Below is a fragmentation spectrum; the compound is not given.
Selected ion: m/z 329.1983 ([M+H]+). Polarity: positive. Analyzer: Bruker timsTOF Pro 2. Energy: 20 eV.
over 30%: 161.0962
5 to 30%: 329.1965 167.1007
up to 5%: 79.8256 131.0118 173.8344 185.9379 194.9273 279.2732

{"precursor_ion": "C18H25N4O2+", "formula": "C18H24N4O2", "smiles": "COC1CC(c2ncn[nH]2)N(Cc2cccc3c2OC(C)(C)C3)C1"}
